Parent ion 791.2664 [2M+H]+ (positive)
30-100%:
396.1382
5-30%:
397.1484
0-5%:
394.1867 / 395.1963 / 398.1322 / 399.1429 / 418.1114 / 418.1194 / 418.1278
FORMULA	C21H21N3O3S
PRECURSOR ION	C42H43N6O6S2+
INSTRUMENT	Bruker timsTOF Pro 2
COLLISION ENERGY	20 eV
CCS	271.1
